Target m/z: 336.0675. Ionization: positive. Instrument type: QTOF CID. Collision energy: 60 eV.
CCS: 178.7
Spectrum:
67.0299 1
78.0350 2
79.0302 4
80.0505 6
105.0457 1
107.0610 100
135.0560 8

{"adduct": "[M+H]+", "formula": "C16H15Cl2N3O", "smiles": "Clc1cc(Cl)c2c(c1)CN(C(=O)CCc1ncccn1)CC2", "name": "1-(5,7-dichloro-1,2,3,4-tetrahydroisoquinolin-2-yl)-3-(pyrimidin-2-yl)propan-1-one"}
